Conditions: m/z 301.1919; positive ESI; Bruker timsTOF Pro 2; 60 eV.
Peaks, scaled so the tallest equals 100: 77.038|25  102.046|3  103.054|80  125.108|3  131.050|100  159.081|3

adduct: [M+H]+
neutral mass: 300.1838
precursor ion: C18H25N2O2+
fragments: 159.081 C11H11O+, 131.050 C9H7O+, 103.054 C8H7+, 77.038 C6H5+
formula: C18H24N2O2
rdbe: 8
smiles: C1(C(N)=O)CCCC(NC(=O)c2ccc(C3CCC3)cc2)C1
